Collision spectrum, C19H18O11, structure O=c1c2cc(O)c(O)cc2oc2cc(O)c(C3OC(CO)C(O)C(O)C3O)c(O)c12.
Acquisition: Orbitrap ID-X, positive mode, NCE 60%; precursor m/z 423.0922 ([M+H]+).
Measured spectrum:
ProductMz: 211.039,257.045,260.032,271.060,273.040,285.040,299.055,303.050
abundance: 95,506,83,166,999,129,177,135
